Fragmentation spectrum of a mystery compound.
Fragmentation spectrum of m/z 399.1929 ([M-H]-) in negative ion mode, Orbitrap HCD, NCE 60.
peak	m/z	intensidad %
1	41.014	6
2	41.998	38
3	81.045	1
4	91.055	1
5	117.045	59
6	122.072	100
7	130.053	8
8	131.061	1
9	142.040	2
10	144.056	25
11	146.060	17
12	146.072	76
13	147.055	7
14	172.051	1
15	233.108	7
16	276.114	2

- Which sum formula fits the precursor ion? C23H23N6O-
- Fragment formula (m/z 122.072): C6H8N3-
- Informative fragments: 41.998 = cyanate
- Based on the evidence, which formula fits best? C23H24N6O
- Count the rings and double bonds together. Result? 15
- Connectivity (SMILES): Cc1cc(C)nc(NC(Cc2ccccc2)C(=O)NCc2nc3ccccc3[nH]2)n1
